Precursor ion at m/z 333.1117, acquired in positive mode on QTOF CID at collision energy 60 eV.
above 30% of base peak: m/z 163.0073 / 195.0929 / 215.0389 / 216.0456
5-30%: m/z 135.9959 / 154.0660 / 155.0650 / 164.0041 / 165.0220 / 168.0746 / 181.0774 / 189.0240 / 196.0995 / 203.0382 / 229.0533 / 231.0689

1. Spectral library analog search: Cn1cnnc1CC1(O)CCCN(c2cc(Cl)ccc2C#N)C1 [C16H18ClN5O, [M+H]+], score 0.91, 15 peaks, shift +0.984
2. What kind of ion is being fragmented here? [M+H]+
3. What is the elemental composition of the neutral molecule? C16H17ClN4O2
4. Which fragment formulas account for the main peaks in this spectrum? 231.0689 C13H12ClN2+; 229.0533 C13H10ClN2+; 215.0389 C12H8ClN2+; 196.0995 C13H12N2+; 163.0073 C8H4ClN2+
5. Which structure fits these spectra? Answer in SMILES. Cc1noc(CC2(O)CCCN(c3cc(Cl)ccc3C#N)C2)n1
